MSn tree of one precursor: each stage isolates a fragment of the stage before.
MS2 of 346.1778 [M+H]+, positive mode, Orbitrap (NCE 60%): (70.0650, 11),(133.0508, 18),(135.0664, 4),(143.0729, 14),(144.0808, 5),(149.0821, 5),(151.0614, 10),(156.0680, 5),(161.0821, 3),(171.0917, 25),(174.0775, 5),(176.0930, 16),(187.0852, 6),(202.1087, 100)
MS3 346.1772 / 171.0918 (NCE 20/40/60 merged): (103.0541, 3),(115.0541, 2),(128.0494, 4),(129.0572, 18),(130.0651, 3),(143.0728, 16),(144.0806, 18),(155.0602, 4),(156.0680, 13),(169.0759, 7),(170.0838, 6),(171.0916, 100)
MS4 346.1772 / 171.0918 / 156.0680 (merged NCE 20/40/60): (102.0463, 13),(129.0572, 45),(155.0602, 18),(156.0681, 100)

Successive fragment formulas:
C19H20N7+, minus C8H9N5 gives C11H11N2+, minus CH3 gives C10H8N2+
From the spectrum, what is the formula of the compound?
C19H19N7
Identify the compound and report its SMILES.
Cn1cnc2ncnc(N3CCN(c4ccnc5ccccc45)CC3)c21
